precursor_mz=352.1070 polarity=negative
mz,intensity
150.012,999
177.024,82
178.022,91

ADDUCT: [M+HCOO]-
NEUTRAL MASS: 307.1088
FORMULA: C15H18ClN3O2
PRECURSOR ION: C16H19ClN3O4-
FRAGMENTS: 177.024 C9H6ClN2-, 150.012 C8H5ClN-
GROUPS: amide; alcohol; tertiary amine; nitrile; benzene ring; piperidine; aryl chloride
SMILES: N#Cc1cc(Cl)ccc1CN1CCCC(O)(CC(N)=O)C1
INSTRUMENT: Bruker timsTOF Pro 2
COLLISION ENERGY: 40 eV
CCS: 179.7
